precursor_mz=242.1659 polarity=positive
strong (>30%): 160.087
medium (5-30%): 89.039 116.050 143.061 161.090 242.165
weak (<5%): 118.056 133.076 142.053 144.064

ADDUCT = [M+H]+
NEUTRAL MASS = 241.1579
FORMULA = C15H19N3
SMILES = Cc1cccc2c(NC(C)(C)C3CC3)ncnc12
INSTRUMENT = Bruker timsTOF Pro 2
COLLISION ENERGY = stepped 20/40/60 eV
CCS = 158.6
